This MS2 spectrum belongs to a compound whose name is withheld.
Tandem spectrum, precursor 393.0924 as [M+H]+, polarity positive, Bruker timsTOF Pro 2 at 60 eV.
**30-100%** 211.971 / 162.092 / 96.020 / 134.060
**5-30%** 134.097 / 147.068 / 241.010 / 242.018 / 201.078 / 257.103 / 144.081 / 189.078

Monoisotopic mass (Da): 392.0848. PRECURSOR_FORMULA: C17H22BrN4O2+. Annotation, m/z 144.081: C10H10N+. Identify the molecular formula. C17H21BrN4O2. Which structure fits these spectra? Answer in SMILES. Cc1cc2c(cc1Br)N(C(=O)c1ncn(C(C)(C)C)n1)CC(C)O2. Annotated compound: 6-bromo-4-(1-tert-butyl-1H-1,2,4-triazole-3-carbonyl)-2,7-dimethyl-3,4-dihydro-2H-1,4-benzoxazine.
